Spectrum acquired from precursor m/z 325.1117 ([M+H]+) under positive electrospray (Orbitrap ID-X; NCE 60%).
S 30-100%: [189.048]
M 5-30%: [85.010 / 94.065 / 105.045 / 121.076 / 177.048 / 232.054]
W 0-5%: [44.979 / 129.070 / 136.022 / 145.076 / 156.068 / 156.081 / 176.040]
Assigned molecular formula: C17H16N4OS. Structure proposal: O=C(NCCc1csc(-c2ccccn2)n1)Nc1ccccc1. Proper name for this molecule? N-phenyl-N'-{2-[2-(2-pyridinyl)-1,3-thiazol-4-yl]ethyl}urea.
